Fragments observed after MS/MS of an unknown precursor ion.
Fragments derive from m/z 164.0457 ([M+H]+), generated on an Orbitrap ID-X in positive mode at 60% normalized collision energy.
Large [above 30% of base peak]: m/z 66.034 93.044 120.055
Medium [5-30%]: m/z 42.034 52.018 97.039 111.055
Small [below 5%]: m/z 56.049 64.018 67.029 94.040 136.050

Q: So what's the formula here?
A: C7H5N3O2
Q: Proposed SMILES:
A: O=C(O)c1nccn2ccnc12
